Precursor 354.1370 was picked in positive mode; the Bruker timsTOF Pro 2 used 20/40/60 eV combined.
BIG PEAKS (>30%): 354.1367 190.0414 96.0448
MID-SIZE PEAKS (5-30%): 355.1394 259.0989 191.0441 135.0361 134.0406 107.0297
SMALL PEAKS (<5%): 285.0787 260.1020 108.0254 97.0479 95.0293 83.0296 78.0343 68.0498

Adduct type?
[M+H]+
Determine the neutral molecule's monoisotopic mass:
353.1288
What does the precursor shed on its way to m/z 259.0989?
C5H5NO
State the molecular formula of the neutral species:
C18H16FN5O2
What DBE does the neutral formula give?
13
Assigned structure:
O=C(c1cnn(-c2ccc(F)cc2)n1)N1CCC(Oc2cccnc2)C1
